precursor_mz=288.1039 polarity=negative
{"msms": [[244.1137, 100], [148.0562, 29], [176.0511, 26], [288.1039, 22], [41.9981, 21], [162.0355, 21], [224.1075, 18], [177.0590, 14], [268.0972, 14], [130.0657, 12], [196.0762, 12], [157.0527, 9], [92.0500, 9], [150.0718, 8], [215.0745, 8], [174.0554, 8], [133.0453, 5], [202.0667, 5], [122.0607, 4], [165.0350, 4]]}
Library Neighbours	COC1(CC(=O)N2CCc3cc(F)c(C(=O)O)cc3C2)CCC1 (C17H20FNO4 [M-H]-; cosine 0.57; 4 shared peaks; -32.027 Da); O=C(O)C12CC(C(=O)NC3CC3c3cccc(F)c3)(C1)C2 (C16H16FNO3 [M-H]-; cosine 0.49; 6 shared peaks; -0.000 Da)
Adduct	[M-H]-
Candidate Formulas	C14H18F3NS (-0.1 ppm), C16H16FNO3 (-0.8 ppm), C9H22ClFN3O2P (-3.6 ppm), C10H22Cl2FN3O (-4.2 ppm), C13H17F2NO4 (-4.8 ppm); 17 CHNOPSFCl formulas within 5 ppm
Formula	C16H16FNO3
Fragments	244.1137 C15H15FNO-; 148.0562 C9H7FN-; 41.9981 CNO-
Smiles	O=C(O)c1ccc(F)c2c1CN(C(=O)C1CC=CC1)CC2
Instrument	Orbitrap ID-X
Collision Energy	NCE 30%
